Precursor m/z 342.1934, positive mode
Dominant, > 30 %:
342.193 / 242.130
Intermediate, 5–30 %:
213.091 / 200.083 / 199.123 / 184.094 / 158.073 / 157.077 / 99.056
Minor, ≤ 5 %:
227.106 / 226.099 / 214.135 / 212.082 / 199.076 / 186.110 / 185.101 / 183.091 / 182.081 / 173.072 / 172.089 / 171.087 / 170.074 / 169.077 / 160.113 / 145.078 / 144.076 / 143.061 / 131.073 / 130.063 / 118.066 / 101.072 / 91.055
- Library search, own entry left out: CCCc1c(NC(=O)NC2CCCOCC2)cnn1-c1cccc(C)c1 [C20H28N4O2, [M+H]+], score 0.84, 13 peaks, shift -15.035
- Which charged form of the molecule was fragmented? [M+H]+
- If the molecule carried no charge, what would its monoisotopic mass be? 341.1852
- Formula: C18H23N5O2
- Rings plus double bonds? 10
- Candidate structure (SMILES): CCCc1c(NC(=O)N2CCNC(=O)C2)cnn1-c1ccc(C)cc1
- Which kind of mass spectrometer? Bruker timsTOF Pro 2
- Which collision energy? 20/40/60 eV combined
- CCS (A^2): 188.5
